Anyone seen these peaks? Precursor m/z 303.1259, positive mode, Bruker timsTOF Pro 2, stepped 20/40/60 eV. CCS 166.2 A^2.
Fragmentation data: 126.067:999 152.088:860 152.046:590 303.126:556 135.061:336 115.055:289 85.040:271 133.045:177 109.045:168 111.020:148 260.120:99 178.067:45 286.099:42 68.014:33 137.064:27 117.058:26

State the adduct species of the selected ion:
[M+H]+
Give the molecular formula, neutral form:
C15H15FN4O2
Proper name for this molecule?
3-[1-(2-fluorophenyl)cyclopropyl]-1-(6-methoxypyrimidin-4-yl)urea
Suggested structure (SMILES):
COc1cc(NC(=O)NC2(c3ccccc3F)CC2)ncn1
